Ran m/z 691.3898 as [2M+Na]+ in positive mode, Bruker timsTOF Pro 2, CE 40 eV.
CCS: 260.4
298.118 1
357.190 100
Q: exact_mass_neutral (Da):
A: 334.2005
Q: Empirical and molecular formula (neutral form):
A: C17H26N4O3
Q: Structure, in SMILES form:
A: CCCNC(=O)NC(C)(C)C(=O)NCCNC(=O)c1ccccc1
